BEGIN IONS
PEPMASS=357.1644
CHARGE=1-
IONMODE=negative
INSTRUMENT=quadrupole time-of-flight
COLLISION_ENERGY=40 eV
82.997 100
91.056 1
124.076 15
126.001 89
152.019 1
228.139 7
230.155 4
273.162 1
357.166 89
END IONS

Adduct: [M-H]-
Neutral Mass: 358.1715
Precursor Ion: C20H25N2O2S-
Fragments: 230.155 C15H20NO-, 228.139 C15H18NO-, 126.001 C5H4NOS-, 124.076 C7H10NO-, 82.997 C4H3S-
Formula: C20H26N2O2S
Rdbe: 9
Groups: amide, piperidine, thiophene
Smiles: C1CCC12CC2C(=O)N1CCC2CCC(NC(=O)c3ccsc3)C1C2
